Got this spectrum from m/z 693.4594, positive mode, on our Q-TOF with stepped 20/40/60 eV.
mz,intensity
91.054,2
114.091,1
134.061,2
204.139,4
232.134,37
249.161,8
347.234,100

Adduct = [2M+H]+
Formula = C20H30N2O3
Fragments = 347.234 C20H31N2O3+, 249.161 C14H21N2O2+, 232.134 C14H18NO2+, 204.139 C13H18NO+
Groups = amide; secondary amine; benzene ring; morpholine
Smiles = CC1CN(C(=O)c2ccc(CNC3CCOCC3C)cc2)CC(C)O1
